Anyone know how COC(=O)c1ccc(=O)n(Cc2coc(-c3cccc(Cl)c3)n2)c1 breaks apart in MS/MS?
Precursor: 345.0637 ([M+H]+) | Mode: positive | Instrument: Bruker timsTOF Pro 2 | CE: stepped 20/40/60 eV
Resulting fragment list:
(101.039,12) (102.047,20) (137.016,100) (164.027,27)(C9H7ClN+) (192.022,73)(C10H7ClNO+) (345.065,16)(C17H14ClN2O4+)
Ion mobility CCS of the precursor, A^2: 180.5
